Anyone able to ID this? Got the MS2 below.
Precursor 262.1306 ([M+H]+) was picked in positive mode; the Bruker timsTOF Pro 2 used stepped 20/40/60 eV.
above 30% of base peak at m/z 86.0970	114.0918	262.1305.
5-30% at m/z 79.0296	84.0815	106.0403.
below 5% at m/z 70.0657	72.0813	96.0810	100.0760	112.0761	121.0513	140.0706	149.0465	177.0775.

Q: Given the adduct [M+H]+, what is the neutral mass? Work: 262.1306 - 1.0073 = 261.1233 Da.
11 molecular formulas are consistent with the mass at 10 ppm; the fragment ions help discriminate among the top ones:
C9H16FN5O3 -1.5 ppm, 91%
C12H15N5O2 +2.9 ppm, 100%
C10H20N3O3P -3.5 ppm, 94%
C11H20ClN3O2 -4.1 ppm, 91%
C7H16ClN9 +6.1 ppm, 92%
Result: C12H15N5O2 explains the most MS/MS signal at +2.9 ppm, RDBE 8.
Annotated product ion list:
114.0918 C6H12NO+, loss of C6H4N4O
106.0403 C5H4N3+, loss of C7H12N2O2
86.0970 C5H12N+, loss of C7H4N4O2
84.0815 C5H10N+, loss of C7H6N4O2
79.0296 C4H3N2+, loss of C8H13N3O2
70.0657 C4H8N+, loss of C8H8N4O2
Bond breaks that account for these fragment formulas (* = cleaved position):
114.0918 *C1CN(C)CC(C)O1
86.0970 *CN(C)CC(*)C
84.0815 *CN(C)CC(*)C
79.0296 *c1ccncn1
The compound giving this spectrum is (2R,6R)-2,4-dimethyl-6-[3-(pyrimidin-4-yl)-1,2,4-oxadiazol-5-yl]morpholine, C12H15N5O2, SMILES CC1CN(C)CC(c2nc(-c3ccncn3)no2)O1.
